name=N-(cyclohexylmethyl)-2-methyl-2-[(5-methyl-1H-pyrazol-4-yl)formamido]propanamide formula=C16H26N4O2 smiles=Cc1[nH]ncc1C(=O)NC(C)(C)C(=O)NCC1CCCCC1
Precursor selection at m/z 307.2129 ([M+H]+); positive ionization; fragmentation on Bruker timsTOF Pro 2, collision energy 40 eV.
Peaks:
pic 84.045 / 23
pic 109.040 / 999
pic 149.071 / 124
pic 154.159 / 61
pic 166.098 / 850
CCS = 193.0
